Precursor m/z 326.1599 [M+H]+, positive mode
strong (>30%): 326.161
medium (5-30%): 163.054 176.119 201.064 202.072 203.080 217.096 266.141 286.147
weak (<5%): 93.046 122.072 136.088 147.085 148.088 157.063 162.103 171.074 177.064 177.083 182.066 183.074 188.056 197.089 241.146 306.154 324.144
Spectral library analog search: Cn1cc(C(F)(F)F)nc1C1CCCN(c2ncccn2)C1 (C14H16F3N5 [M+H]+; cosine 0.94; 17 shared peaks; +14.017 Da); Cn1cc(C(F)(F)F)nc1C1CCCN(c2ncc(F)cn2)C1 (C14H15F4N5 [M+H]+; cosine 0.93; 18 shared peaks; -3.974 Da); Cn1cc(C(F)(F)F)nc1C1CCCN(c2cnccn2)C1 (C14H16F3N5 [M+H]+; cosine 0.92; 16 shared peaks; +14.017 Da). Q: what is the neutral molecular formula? C15H18F3N5. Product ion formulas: 286.147 C15H17FN5+, 266.141 C15H16N5+, 217.096 C10H12F3N2+, 203.080 C9H10F3N2+, 176.119 C10H14N3+. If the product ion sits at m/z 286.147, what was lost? F2H2. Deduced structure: n1(C)cc(C(F)(F)F)nc1C1CCCN(c2nccc(C)n2)C1. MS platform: Bruker timsTOF Pro 2. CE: stepped 20/40/60 eV.
